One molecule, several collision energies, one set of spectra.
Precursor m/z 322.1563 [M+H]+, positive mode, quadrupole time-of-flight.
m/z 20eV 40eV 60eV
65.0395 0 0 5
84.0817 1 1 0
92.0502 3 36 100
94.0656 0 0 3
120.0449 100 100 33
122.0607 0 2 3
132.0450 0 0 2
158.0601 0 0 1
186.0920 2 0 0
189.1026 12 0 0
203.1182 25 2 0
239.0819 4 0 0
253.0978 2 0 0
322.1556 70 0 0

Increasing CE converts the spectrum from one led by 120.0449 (C7H6NO+) to one led by 92.0502 (C6H6N+).
Q: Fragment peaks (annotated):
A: 203.1182 C12H15N2O+, 189.1026 C11H13N2O+, 120.0449 C7H6NO+, 92.0502 C6H6N+
Q: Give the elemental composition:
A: C19H19N3O2
Q: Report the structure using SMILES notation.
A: Cc1ccc(C(=O)N2CCCCC2c2nc3ccccc3o2)cn1
